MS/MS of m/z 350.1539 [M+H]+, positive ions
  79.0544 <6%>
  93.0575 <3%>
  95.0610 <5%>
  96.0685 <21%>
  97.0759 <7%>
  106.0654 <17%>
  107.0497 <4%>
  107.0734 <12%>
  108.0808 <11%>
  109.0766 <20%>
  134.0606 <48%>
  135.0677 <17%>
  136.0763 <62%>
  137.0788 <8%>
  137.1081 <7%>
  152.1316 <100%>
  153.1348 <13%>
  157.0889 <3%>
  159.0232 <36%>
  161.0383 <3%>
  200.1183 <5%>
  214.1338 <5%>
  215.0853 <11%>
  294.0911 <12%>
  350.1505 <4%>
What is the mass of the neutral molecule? 349.1460. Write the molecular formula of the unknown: C17H23N3O3S. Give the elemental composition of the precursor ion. C17H24N3O3S+. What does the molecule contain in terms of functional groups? aniline nitrogen, sulfonamide, benzene ring, pyrazole. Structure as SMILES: c12ccc(NS(=O)(=O)c3c(C)nn(CC(C)C)c3C)cc1COC2. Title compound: N-(1,3-dihydro-2-benzofuran-5-yl)-3,5-dimethyl-1-(2-methylpropyl)-1H-pyrazole-4-sulfonamide. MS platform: Bruker timsTOF Pro 2. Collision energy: 40 eV. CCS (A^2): 182.7.
